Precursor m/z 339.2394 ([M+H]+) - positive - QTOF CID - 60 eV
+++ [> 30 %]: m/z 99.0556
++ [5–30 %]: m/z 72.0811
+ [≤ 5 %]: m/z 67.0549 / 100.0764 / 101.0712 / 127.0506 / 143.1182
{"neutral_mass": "338.2318", "candidate_formulas": "C17H30N4O3 (+1.0 ppm), C17H33ClF2N2 (+6.2 ppm), C15H29F3N4O (+8.2 ppm); 18 CHNOPSFCl formulas within 10 ppm", "formula": "C17H30N4O3", "groups": "amide, imide, tertiary amine, urea", "smiles": "CC(C)NC(=O)CN(C)CC(=O)NC(=O)NCCC1=CCCCC1"}
